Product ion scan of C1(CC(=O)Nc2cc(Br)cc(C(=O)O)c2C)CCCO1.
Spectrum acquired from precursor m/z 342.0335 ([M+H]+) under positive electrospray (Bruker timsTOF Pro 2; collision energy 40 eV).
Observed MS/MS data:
peaks = [(67.0532,3,"C5H7+"),(71.0494,100,"C4H7O+"),(95.0497,3,"C6H7O+"),(104.0516,3,"C7H6N+"),(105.0580,6,"C7H7N+"),(113.0602,2,"C6H9O2+"),(133.0516,3),(149.0472,14,"C8H7NO2+"),(151.0636,3,"C8H9NO2+"),(177.0424,8,"C9H7NO3+"),(183.9762,16,"C7H7BrN+"),(185.9685,3,"C7H7BrO+"),(211.9725,7,"C8H7BrNO+"),(213.9659,8,"C8H7BrO2+"),(231.9792,4,"C11H7BrN+")]
CCS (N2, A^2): 173.7
